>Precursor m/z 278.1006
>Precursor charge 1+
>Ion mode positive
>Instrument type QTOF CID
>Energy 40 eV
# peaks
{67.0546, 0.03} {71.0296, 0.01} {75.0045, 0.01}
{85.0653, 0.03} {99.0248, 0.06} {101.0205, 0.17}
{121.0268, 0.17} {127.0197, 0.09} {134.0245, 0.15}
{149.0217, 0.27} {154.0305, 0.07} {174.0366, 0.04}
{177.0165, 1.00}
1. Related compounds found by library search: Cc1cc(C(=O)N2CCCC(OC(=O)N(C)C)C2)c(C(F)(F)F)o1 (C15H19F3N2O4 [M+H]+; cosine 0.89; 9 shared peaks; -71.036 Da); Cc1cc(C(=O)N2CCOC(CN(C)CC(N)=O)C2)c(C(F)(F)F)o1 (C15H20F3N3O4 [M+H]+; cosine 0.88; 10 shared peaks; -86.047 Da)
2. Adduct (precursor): [M+H]+
3. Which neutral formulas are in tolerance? C9H15F4NO4 (-1.4 ppm), C12H14F3NO3 (+2.7 ppm), C7H17F2N3O4S (+9.2 ppm); 24 CHNOPSFCl formulas within 10 ppm
4. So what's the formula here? C12H14F3NO3
5. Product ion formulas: 177.0165 C7H4F3O2+, 149.0217 C6H4F3O+, 121.0268 C5H4F3+
6. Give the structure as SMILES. o1c(C)cc(C(=O)NCC2CCCO2)c1C(F)(F)F
